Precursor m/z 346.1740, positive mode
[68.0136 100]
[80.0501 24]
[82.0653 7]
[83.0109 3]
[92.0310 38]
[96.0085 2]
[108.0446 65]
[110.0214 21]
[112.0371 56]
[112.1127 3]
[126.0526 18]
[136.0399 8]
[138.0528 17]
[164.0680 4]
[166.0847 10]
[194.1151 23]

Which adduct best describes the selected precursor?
[M+H]+
Proposed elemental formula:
C16H22F3N3O2
Elucidated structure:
O=C(NCCC1CCN(CC(F)(F)F)CC1)c1conc1C1CC1
MS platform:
Bruker timsTOF Pro 2
Which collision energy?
60 eV
CCS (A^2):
174.7
